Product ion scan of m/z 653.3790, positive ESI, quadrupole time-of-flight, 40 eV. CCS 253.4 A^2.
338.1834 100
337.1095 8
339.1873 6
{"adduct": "[2M+Na]+", "formula": "C18H25N3O2", "fragments": "338.1834 C18H25N3NaO2+"}
